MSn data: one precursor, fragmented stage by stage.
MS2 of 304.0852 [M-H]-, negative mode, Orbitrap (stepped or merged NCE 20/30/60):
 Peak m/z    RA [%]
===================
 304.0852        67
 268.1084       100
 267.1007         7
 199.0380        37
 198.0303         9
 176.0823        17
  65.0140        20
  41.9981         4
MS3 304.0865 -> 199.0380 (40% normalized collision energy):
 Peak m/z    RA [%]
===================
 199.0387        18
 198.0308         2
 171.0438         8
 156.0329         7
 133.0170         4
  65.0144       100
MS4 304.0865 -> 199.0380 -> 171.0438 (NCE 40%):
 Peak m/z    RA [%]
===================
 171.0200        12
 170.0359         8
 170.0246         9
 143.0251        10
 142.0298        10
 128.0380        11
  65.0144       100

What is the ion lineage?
C15H15ClN3O2- -(C5H10Cl)-> C10H5N3O2- -(CO)-> C9H5N3O-
Formula: C15H16ClN3O2
Smiles: O=C(Nc1cc(C2CCCC2)[nH]n1)c1cc(O)ccc1Cl
